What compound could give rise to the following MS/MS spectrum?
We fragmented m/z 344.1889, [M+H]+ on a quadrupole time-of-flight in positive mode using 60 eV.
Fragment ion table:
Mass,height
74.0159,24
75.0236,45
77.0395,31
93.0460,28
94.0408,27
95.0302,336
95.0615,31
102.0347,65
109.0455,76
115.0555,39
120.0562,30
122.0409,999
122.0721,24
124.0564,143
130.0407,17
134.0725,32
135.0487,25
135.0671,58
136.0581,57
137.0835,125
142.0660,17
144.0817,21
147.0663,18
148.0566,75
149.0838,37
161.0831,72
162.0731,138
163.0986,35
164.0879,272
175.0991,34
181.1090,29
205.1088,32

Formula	C18H22FN5O
Smiles	Fc1ccccc1N1CCC(Nc2ccnc(N3CCOCC3)n2)C1
